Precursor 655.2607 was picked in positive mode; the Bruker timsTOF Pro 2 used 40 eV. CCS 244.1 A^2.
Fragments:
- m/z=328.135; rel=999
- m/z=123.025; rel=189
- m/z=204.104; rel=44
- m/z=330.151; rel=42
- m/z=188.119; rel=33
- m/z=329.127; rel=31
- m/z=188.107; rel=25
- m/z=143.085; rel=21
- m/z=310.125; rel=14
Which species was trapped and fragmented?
[2M+H]+
Composition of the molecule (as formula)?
C19H18FNO3
Assign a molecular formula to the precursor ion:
C38H37F2N2O6+
Rings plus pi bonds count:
11
Annotation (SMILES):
c1(F)ccc(C(=O)N2CCC(c3ccccc3C(=O)O)CC2)cc1
